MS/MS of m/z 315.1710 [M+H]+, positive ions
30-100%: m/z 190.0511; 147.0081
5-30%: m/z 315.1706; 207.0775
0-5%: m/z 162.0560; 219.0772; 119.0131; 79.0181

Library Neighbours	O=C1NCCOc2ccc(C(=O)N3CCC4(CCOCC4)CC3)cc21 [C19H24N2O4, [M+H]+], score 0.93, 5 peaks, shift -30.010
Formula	C18H22N2O3
Fragments	219.0772 C11H11N2O3+, 207.0775 C10H11N2O3+, 190.0511 C10H8NO3+, 162.0560 C9H8NO2+, 147.0081 C8H3O3+
Groups	amide; lactam; benzene ring
Smiles	O=C1NCCOc2ccc(C(=O)N3CCC3C3CCCC3)cc21
Instrument	Bruker timsTOF Pro 2
Collision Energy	20/40/60 eV combined
Ccs	178.1
